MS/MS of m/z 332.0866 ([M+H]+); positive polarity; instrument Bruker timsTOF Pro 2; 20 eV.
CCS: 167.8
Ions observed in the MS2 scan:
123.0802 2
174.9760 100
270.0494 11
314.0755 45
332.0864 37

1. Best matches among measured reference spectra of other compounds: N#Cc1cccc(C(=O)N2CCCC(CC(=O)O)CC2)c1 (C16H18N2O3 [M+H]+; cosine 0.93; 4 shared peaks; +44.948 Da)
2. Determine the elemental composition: C15H16ClF2NO3
3. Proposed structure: Clc1cc(F)c(F)cc1C(=O)N1CCCC(CC(=O)O)CC1
4. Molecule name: 2-[1-(2-chloro-4,5-difluorobenzoyl)azepan-4-yl]acetic acid
